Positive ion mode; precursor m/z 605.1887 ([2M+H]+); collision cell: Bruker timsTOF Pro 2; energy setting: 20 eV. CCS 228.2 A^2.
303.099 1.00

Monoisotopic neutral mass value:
302.0903
What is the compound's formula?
C15H14N2O5
Annotated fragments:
303.099 C15H15N2O5+
